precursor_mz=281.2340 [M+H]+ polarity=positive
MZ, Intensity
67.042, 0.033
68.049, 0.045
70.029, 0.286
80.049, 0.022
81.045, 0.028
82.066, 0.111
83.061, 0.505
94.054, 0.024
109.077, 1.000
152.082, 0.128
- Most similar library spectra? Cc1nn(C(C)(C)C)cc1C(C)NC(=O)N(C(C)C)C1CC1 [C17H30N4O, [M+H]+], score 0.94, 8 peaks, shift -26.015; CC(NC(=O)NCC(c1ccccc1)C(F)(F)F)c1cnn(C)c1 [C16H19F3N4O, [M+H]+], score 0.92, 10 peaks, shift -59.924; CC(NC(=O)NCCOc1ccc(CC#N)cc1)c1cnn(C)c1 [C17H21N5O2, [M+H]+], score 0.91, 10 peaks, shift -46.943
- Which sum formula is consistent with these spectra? C15H28N4O
- Give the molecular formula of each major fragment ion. 152.082 C7H10N3O+; 109.077 C6H9N2+; 83.061 C4H7N2+; 82.066 C5H8N+; 70.029 C3H4NO+; 68.049 C4H6N+; 67.042 C4H5N+
- Double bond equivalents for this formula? 4
- Structural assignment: Cc1nn(C(C)(C)C)cc1C(C)NC(=O)N(C)C(C)C
- Library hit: 1-[1-(1-tert-butyl-3-methyl-1H-pyrazol-4-yl)ethyl]-3-methyl-3-(propan-2-yl)urea
- Which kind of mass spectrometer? Bruker timsTOF Pro 2
- Collision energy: 60 eV
- Collision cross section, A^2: 173.6
